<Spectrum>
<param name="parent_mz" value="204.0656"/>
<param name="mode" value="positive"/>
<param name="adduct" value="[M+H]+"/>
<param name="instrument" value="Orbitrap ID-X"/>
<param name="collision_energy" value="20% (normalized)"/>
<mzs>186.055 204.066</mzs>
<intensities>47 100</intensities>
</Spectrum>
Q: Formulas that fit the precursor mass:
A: C11H9NO3 (+0.4 ppm), C9H11F2NS (+1.5 ppm), C6H12F3NOS (-4.2 ppm); 4 CHNOPSFCl formulas within 5 ppm
Q: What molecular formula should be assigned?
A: C11H9NO3
Q: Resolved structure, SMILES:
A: Cc1cccc2c(=O)c(C(=O)O)c[nH]c12
Q: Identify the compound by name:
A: 4-hydroxy-8-methylquinoline-3-carboxylic acid
